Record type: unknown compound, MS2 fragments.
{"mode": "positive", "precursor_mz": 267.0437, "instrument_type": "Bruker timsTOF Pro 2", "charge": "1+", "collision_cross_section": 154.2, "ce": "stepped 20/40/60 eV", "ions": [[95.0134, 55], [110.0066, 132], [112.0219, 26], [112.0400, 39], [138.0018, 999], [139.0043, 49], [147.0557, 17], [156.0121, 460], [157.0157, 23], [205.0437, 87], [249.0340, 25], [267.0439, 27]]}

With [M+H]+ as the ion type, we get M = 267.0437 - 1.0073 = 266.0364.
Candidate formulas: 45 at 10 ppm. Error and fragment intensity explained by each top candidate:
C11H10N2O4S +1.1 ppm, 100%
C8H11FN2O5S -3.2 ppm, 98%
C6H11ClN6O2S +4.3 ppm, 93%
C11H10N2O4S (+1.1 ppm, RDBE 8) gives the best fit to the product ions.
Main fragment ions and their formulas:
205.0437 C10H9N2OS+, loss of CH2O3
156.0121 C6H6NO2S+, loss of C5H5NO2
138.0018 C6H4NOS+, loss of C5H7NO3
112.0400 C5H6NO2+, loss of C6H5NO2S
110.0066 C5H4NS+, loss of C6H7NO4
95.0134 C5H3O2+, loss of C6H8N2O2S
Structural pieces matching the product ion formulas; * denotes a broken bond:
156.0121 *CCc1nc(C(=O)O)cs1
138.0018 *CCc1nc(C(*)=O)cs1
112.0400 *NC(=O)c1ccco1
110.0066 *CCc1nc(*)cs1
This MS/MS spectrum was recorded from O=C(O)c1csc(CCNC(=O)c2ccco2)n1, which has the formula C11H10N2O4S.
